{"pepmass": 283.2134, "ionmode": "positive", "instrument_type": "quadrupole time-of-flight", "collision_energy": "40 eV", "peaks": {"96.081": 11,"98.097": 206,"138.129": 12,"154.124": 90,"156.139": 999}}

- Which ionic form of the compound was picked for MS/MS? [M+H]+
- Mass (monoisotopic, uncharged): 282.2056
- Report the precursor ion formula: C14H27N4O2+
- Which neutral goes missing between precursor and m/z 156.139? C5H9N3O
- Elemental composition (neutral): C14H26N4O2
- Unsaturation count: 4
- Contained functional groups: alcohol, tertiary amine, piperidine
- Deduced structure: Cc1nc(CN(C)CC2CCN(CC(C)O)CC2)no1
